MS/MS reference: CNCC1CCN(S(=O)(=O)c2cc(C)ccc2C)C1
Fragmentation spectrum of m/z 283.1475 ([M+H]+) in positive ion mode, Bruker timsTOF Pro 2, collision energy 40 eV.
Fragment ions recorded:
77.0398:97[C6H5+] 79.0552:115[C6H7+] 82.0656:104[C5H8N+] 83.0737:59[C5H9N+] 96.0815:41[C6H10N+] 103.0547:91[C8H7+] 105.0705:999[C8H9+] 169.0323:53[C8H9O2S+]
